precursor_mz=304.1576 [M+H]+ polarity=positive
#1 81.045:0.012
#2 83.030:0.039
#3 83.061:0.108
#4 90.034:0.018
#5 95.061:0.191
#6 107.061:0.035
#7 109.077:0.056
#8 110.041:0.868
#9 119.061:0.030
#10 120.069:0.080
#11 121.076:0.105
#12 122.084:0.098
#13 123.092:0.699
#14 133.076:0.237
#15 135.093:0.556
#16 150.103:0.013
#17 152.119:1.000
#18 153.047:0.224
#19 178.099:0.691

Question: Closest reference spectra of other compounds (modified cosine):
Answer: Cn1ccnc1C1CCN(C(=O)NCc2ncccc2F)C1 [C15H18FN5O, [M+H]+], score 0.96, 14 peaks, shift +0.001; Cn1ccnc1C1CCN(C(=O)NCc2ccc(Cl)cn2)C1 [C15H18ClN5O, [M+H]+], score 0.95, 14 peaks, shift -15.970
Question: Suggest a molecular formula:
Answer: C15H18FN5O
Question: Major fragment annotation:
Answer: 178.099 C9H12N3O+, 153.047 C7H6FN2O+, 133.076 C8H9N2+, 121.076 C7H9N2+, 110.041 C6H5FN+, 83.061 C4H7N2+
Question: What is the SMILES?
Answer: Cn1ccnc1C1CCN(C(=O)NCc2ccc(F)cn2)C1
Question: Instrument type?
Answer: Bruker timsTOF Pro 2
Question: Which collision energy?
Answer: 40 eV
Question: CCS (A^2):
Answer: 167.4
